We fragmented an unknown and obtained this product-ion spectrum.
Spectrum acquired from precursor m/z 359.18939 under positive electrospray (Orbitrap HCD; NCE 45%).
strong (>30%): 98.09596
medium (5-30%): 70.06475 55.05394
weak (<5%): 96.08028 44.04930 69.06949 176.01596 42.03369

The [M+H]+ assignment implies a neutral mass of 359.18939 - 1.0073 = 358.1821 Da.
29 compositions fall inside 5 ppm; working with C19H26N4OS (-1.7 ppm; RDBE 9).
Formulas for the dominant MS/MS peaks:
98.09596 C6H12N+, loss of C13H15N3OS
96.08028 C6H10N+, loss of C13H17N3OS
70.06475 C4H8N+, loss of C15H19N3OS; pyrrolinium (proline/pyrrolidine immonium)
55.05394 C4H7+, loss of C15H20N4OS
Bond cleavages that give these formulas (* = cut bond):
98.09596 *C1CCN(C)CC1
96.08028 *C1CCN(C)CC1
Pretty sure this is c1c(C(=O)NC2CCN(C3CCN(C)CC3)C2)ccc2nc(C)sc12 - formula checks out as C19H26N4OS.
